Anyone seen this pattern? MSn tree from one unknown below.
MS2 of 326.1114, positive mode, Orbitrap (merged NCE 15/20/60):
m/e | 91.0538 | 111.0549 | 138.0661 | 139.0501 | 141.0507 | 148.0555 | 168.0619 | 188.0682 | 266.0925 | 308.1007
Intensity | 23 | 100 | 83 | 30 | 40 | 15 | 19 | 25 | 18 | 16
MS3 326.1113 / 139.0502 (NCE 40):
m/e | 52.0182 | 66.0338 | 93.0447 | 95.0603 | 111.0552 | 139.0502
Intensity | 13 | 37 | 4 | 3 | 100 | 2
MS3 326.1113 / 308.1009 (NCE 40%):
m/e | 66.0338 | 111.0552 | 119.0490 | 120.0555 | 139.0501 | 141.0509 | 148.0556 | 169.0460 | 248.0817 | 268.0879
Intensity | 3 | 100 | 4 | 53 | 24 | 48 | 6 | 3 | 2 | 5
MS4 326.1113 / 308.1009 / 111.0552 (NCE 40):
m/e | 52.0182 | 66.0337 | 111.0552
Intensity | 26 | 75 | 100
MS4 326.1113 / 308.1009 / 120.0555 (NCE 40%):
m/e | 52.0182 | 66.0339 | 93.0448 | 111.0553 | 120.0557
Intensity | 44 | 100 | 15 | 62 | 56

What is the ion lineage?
C15H15F3N3O2+, minus H2O gives C15H13F3N3O+, minus C9H7F3O gives C6H6N3+
Adduct	[M+H]+
Formula	C15H14F3N3O2
Smiles	Cc1cnc(C(=O)NC(CO)c2ccccc2C(F)(F)F)cn1
